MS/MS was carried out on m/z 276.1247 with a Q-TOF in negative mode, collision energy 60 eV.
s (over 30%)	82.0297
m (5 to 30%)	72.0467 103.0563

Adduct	[M-H]-
Neutral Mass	277.1314
Formula	C15H19NO4
Groups	carboxylic acid, amide, benzene ring
Smiles	CCOC1CC1C(=O)NCCc1ccc(C(=O)O)cc1
